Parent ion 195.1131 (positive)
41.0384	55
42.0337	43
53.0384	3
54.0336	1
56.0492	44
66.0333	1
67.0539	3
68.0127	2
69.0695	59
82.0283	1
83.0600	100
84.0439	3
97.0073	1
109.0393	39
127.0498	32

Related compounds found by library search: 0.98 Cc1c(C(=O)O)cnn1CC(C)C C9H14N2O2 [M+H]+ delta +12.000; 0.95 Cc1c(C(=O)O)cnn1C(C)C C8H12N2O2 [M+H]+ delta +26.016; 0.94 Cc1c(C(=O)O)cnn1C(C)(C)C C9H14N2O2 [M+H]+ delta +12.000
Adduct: [M+H]+
Provide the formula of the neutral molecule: C10H14N2O2
Propose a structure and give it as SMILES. Cc1c(C(=O)O)cnn1C1CCCC1
Instrument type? Orbitrap ID-X
Which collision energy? NCE 60%
